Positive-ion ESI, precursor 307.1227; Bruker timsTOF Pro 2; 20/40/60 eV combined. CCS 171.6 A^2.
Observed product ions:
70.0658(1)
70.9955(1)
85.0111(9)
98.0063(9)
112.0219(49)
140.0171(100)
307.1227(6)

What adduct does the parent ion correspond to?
[M+H]+
Which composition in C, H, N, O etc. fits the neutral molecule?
C14H18N4O2S
Best-matching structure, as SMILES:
CCc1nc(C2CCCN2C(=O)CCc2cscn2)no1
